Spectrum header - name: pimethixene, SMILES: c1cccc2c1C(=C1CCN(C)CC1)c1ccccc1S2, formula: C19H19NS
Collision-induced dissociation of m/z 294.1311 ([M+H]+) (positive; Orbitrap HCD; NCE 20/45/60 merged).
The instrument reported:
44.049|16% [C2H6N+],70.065|7% [C4H8N+],82.065|49% [C5H8N+],96.081|67% [C6H10N+],97.088|47% [C6H11N+],197.042|69% [C13H9S+],210.050|5% [C14H10S+],294.131|100% [C19H20NS+]
